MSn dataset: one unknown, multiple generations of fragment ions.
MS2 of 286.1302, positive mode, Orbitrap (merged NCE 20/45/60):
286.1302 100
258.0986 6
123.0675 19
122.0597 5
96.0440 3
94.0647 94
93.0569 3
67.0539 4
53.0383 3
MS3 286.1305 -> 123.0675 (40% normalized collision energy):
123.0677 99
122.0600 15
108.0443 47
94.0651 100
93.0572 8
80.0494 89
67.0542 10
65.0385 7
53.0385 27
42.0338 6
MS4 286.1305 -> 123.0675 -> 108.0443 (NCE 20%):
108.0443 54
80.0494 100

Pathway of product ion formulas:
C14H16N5O2+ -(C9H9NO2)-> C5H7N4+
adduct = [M+H]+
formula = C14H15N5O2
smiles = CCn1ncc2ncn(Cc3ccn(C)c(=O)c3)c(=O)c21
